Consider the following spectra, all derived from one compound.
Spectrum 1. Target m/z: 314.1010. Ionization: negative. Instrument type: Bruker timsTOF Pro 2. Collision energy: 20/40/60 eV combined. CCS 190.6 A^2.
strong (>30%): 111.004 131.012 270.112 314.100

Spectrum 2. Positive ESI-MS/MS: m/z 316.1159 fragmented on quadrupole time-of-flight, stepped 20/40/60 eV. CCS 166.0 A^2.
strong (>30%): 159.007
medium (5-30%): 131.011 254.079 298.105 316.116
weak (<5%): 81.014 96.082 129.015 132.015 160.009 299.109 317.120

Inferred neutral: 315.1083 from 314.1010 as [M-H]-; 315.1086 from 316.1159 as [M+H]+
formula	C15H16F3NO3
fragments	from the [M+H]+ precursor, 298.105 C15H15F3NO2+, 254.079 C13H11F3NO+, 131.011 C6H2F3+
smiles	O=C(O)CC1CCCN(C(=O)c2cc(F)c(F)c(F)c2)CC1
